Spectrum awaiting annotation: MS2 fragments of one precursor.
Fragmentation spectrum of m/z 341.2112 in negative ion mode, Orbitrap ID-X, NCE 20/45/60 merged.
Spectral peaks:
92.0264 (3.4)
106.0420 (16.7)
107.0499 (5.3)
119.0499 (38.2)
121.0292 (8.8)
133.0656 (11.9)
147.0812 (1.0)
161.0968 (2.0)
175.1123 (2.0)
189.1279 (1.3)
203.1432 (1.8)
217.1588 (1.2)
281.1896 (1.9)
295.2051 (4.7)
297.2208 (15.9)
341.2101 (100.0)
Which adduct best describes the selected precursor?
[M-H]-
Formula:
C22H30O3
Chemotaxonomic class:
Benzenoids > Benzene and substituted derivatives > Benzoic acids and derivatives
Which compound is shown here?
2-Hydroxy-6-pentadeca-8,11,14-trienylbenzoic acid
In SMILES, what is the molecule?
C=CCC=CCC=CCCCCCCCc1cccc(O)c1C(=O)O
Organism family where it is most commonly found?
Anacardiaceae
